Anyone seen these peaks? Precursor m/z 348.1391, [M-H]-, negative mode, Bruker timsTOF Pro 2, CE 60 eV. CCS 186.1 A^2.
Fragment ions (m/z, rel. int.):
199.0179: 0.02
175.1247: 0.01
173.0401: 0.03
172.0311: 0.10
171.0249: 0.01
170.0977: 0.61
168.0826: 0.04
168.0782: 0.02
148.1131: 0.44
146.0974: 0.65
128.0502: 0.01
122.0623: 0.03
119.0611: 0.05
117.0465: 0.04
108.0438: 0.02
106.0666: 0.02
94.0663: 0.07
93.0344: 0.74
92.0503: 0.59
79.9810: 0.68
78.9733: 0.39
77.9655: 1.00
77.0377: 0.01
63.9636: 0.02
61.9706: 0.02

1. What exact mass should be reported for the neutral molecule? 349.1460
2. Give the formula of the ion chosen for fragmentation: C17H22N3O3S-
3. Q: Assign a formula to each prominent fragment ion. 146.0974 C10H12N-; 79.9810 H2NO2S-; 77.9655 NO2S-
4. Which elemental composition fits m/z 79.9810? H2NO2S-
5. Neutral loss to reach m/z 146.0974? C7H10N2O3S
6. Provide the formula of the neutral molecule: C17H23N3O3S
7. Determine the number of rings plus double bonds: 8
8. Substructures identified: amide, sulfonamide, benzene ring
9. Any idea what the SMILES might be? CCCCN(C(=O)c1[nH]c(C)c(S(N)(=O)=O)c1C)c1ccccc1
